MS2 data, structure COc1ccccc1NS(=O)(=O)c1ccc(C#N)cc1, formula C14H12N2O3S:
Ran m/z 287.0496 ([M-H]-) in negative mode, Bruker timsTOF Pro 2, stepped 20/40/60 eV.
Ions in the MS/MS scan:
{102.0354, 605} (C7H4N-)
{118.0305, 375}
{165.9967, 190} (C7H4NO2S-)
{179.0614, 102}
{207.0568, 734}
{208.0640, 952}
{272.0267, 193} (C13H8N2O3S-)
{287.0498, 1000} (C14H11N2O3S-)
CCS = 161.9
